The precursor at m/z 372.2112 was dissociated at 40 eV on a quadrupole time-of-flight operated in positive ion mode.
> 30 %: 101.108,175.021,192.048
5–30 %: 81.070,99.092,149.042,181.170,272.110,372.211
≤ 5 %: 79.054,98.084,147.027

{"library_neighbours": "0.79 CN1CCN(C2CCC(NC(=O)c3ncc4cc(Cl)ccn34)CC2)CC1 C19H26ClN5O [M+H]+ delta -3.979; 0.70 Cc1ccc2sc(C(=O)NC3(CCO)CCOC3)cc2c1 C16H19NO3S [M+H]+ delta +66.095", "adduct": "[M+H]+", "neutral_mass": "371.2031", "formula": "C21H29N3OS", "smiles": "Cc1cccc2cc(C(=O)NC3CCC(N4CCN(C)CC4)CC3)sc12"}
